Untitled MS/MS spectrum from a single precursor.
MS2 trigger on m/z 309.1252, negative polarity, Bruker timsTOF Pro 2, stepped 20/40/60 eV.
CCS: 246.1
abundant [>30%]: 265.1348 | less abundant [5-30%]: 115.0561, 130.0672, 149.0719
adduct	[M-H]-
formula	C18H18N2O3
smiles	CCc1ccnc(C(=O)NC2CC(C(=O)O)c3ccccc32)c1
